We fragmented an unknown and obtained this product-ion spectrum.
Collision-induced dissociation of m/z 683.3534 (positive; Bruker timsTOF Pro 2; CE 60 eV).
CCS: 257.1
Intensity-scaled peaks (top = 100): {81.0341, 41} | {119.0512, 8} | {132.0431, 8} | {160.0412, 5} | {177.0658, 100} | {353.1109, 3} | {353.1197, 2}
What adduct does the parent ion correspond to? [2M+H]+. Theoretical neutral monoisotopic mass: 341.1739. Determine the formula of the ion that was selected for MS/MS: C38H47N6O6+. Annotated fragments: 177.0658 C9H9N2O2+; 160.0412 C9H6NO2+; 132.0431 C8H6NO+; 81.0341 C5H5O+. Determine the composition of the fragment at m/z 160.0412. C9H6NO2+. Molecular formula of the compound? C19H23N3O3. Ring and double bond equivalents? 10. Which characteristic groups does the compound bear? amide, urea, benzene ring, furan. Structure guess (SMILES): NC(=O)NCc1ccc(C(=O)N(Cc2ccco2)C2CCCC2)cc1.
